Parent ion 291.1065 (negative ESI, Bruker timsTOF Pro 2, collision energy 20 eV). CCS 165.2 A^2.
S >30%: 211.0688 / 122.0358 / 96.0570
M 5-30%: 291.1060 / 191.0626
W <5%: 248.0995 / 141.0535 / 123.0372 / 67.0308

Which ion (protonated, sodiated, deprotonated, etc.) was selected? [M-H]-
Formulas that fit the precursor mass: C14H14F2N4O (+0.7 ppm), C13H21FO4S (-2.3 ppm), C9H14F6N4 (+5.2 ppm), C13H18F2O5 (+5.3 ppm); 33 CHNOPSFCl formulas within 10 ppm
Give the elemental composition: C14H14F2N4O
Major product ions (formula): 211.0688 C10H9F2N2O-; 191.0626 C10H8FN2O-; 122.0358 C5H4N3O-; 96.0570 C4H6N3-
Annotated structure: O=C(NCc1cc[nH]n1)N1CCc2c(F)ccc(F)c2C1
